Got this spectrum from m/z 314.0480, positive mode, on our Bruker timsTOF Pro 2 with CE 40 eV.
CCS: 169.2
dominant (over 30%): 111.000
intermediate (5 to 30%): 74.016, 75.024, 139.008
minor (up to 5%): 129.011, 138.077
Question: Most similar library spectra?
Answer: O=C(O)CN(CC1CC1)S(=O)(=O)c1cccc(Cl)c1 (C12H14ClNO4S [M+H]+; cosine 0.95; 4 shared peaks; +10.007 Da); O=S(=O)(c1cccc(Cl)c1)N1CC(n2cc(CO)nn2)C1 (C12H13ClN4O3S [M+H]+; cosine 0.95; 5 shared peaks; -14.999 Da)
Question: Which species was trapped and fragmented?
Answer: [M+H]+
Question: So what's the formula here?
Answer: C11H12ClN5O2S
Question: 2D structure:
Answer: O=S(=O)(c1cccc(Cl)c1)N1CCC(c2nn[nH]n2)C1
